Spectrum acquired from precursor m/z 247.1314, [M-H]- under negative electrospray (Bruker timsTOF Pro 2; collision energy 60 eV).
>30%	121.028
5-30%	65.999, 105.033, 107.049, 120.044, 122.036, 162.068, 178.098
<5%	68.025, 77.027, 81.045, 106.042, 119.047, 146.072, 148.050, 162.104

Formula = C11H16N6O
Smiles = [nH]1cc(C(=O)Nc2cc(CC(C)(C)C)n[nH]2)nn1
Name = N-[3-(2,2-dimethylpropyl)-1H-pyrazol-5-yl]-1H-1,2,3-triazole-4-carboxamide
